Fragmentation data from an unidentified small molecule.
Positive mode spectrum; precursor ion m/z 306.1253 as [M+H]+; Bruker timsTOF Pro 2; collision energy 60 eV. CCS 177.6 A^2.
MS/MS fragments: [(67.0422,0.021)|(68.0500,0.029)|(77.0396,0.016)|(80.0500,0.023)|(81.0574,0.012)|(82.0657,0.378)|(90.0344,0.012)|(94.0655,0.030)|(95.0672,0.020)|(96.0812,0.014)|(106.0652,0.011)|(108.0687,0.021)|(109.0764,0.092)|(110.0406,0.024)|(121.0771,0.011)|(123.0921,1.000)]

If [M+H]+ is correct, the neutral compound is 306.1253 - 1.0073 = 305.1180 Da.
Elemental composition C15H16FN3O3 (+1.5 ppm, RDBE 9), picked from 41 formulas within 10 ppm.
Breaking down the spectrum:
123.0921 C7H11N2+, loss of C8H6FNO3
109.0764 C6H9N2+, loss of C9H8FNO3
Cleaved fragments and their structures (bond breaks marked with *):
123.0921 *Cc1c(C)nn(C)c1C
109.0764 *c1c(C)nn(C)c1C
The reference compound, Cc1nn(C)c(C)c1CC(=O)Nc1cc(C(=O)O)ccc1F, has the formula C15H16FN3O3.
